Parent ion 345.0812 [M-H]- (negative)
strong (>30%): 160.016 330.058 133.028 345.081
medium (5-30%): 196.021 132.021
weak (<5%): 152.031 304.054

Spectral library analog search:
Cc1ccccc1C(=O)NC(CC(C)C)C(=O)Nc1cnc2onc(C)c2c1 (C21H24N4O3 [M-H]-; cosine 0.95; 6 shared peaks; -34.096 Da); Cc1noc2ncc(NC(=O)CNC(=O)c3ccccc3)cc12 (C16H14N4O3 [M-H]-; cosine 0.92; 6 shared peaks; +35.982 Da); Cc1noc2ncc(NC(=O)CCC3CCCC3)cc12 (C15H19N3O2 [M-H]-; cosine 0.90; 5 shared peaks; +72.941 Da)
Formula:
C16H12F2N4O3
Structure, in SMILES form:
Cc1noc2ncc(NC(=O)CNC(=O)c3cc(F)cc(F)c3)cc12
MS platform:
Bruker timsTOF Pro 2
Collision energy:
stepped 20/40/60 eV
Collision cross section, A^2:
180.9
